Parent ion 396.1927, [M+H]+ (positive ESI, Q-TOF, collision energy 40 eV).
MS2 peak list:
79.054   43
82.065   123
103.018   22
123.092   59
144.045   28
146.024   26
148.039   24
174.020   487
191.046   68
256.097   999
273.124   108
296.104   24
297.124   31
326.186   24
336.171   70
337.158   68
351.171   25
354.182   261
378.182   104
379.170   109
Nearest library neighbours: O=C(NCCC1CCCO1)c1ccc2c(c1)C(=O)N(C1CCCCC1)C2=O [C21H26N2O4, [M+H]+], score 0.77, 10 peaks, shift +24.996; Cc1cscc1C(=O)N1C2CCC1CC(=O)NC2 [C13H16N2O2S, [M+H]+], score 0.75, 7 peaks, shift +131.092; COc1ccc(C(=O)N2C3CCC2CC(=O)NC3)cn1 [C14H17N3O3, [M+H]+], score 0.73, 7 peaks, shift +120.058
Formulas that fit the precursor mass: C11H28ClF2N7O4 (-1.3 ppm), C22H25N3O4 (+2.3 ppm), C14H29F4N3O3S (-2.9 ppm), C13H30N7O3PS (-3.6 ppm); 81 CHNOPSFCl formulas within 10 ppm
From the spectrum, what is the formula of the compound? C22H25N3O4
Structural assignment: O=C1CC2CCC(CN1)N2C(=O)c1ccc2c(c1)C(=O)N(C1CCCCC1)C2=O
